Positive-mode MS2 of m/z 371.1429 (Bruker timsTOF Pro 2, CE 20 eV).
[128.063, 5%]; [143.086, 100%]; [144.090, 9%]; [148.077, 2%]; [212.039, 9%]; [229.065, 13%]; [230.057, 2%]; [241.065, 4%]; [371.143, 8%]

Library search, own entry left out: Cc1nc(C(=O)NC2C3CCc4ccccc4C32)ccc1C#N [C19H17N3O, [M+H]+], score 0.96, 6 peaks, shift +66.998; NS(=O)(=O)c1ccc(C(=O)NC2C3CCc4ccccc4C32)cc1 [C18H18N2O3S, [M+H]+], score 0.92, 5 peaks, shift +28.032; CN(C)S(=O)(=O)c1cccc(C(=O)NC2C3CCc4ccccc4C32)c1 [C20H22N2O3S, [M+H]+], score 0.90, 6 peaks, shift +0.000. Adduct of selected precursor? [M+H]+. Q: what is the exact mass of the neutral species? 370.1351. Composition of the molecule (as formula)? C20H22N2O3S. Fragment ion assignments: 212.039 C9H10NO3S+; 143.086 C11H11+; 128.063 C10H8+. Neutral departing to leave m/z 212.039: C11H13N. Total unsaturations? 11. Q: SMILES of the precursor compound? CC(=O)Nc1cc(S(=O)(=O)N2CC3CCC2c2ccccc23)ccc1C.
